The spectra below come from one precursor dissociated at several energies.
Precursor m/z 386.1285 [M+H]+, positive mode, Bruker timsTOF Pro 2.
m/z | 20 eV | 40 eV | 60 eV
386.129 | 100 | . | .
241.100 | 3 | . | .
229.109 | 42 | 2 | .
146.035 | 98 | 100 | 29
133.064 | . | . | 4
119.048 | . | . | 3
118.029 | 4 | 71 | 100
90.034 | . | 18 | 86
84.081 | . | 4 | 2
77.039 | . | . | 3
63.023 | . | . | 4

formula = C18H19N5O3S
smiles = O=C(c1ccc2[nH]nnc2c1)N1CCC(NS(=O)(=O)c2ccccc2)CC1
